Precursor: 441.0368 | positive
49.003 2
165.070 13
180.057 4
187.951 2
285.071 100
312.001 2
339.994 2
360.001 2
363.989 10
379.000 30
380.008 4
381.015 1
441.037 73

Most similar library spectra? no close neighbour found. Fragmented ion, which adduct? [M+H]+. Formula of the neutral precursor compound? C17H15BrF2N4O3. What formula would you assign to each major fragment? 379.000 C15H10BrF2N4O+, 363.989 C15H9BrF2N3O+, 180.057 C8H7FN3O+. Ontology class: Benzene and substituted derivatives / Benzoic acids and derivatives. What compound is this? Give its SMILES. c1(F)c(Nc2ccc(Br)cc2F)c(C(=O)NOCCO)cc2c1ncn2C. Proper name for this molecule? Binimetinib. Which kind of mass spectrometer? Orbitrap ID-X. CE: 20% (normalized).
